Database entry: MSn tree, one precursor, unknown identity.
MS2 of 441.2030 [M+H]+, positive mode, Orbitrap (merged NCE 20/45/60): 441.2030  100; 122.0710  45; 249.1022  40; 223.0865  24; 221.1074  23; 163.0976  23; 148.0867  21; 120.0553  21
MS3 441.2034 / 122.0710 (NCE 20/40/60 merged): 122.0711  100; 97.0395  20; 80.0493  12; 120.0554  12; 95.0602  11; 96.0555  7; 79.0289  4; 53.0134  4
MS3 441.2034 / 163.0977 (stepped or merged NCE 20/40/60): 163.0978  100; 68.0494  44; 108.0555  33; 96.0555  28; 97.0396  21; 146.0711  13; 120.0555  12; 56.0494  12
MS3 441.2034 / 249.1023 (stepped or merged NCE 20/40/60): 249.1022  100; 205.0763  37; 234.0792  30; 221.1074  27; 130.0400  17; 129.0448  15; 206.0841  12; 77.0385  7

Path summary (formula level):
C25H25N6O2+, minus C19H17N3O2 gives C6H8N3+
C25H25N6O2+, minus C17H14N2O2 gives C8H11N4+
C25H25N6O2+, minus C9H12N4O gives C16H13N2O+
Q: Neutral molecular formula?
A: C25H24N6O2
Q: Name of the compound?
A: 1-[4-(PYRIMIDIN-2-YL)PIPERAZIN-1-YL]-2-[4-(QUINOXALIN-2-YL)PHENOXY]PROPAN-1-ONE
Q: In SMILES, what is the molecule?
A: CC(Oc1ccc(-c2cnc3ccccc3n2)cc1)C(=O)N1CCN(c2ncccn2)CC1
